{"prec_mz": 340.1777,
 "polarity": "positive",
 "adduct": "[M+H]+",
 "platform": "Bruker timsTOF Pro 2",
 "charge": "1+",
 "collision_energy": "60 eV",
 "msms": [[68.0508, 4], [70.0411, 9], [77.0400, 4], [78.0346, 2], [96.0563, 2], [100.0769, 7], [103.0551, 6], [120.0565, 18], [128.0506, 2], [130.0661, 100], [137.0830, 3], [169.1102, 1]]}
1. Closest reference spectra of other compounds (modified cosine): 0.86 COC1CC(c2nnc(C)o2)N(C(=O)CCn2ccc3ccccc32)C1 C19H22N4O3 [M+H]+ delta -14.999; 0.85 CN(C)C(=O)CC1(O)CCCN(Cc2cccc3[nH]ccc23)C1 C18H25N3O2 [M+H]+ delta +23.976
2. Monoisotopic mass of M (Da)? 339.1695
3. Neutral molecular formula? C18H21N5O2
4. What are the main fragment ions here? 137.0830 C6H9N4+; 130.0661 C9H8N+; 120.0565 C6H6N3+; 100.0769 C5H10NO+; 77.0400 C6H5+; 70.0411 C2H4N3+; 68.0508 C4H6N+
5. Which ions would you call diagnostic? 130.0661 = indolylmethyl (quinolinium); 77.0400 = phenyl
6. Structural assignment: c1cccc2c(CCC(=O)N3CC(OC)CC3c3ncn[nH]3)c[nH]c12
